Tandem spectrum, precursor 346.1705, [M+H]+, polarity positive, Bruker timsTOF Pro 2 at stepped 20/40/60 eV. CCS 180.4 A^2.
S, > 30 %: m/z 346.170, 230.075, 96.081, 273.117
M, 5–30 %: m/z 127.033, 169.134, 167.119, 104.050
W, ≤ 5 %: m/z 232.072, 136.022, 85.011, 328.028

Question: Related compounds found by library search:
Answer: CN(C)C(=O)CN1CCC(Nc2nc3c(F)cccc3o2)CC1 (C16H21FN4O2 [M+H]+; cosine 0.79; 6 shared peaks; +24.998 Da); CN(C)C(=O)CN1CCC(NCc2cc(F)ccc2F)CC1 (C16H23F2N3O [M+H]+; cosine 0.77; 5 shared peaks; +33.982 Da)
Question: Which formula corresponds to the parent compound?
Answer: C17H23N5OS
Question: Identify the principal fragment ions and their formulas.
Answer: 273.117 C14H17N4S+, 230.075 C12H12N3S+, 96.081 C6H10N+
Question: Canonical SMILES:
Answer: s1nc(-c2ccccc2)nc1NC1CCN(CC(=O)N(C)C)CC1
